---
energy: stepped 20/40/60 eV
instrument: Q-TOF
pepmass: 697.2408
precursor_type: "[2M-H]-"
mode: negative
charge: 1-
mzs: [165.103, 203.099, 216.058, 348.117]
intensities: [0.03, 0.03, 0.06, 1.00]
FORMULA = C17H17F2N3O3
FRAGMENTS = 216.058 C11H7FN3O-
SMILES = C1CN(C(=O)c2cn(C)nc2-c2ccc(F)cc2F)CCC1C(=O)O
